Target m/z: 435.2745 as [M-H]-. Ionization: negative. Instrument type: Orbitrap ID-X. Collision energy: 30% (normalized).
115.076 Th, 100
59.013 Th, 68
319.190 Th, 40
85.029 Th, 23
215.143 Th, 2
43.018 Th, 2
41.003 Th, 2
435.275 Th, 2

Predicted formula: C25H40O6. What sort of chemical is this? Organic acids and derivatives > Hydroxy acids and derivatives > Medium-chain hydroxy acids and derivatives. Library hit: Simvastatin acid. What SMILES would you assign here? CCC(C)(C)C(=O)OC1CC(C)C=C2C=CC(C)C(CCC(O)CC(O)CC(=O)O)C21.
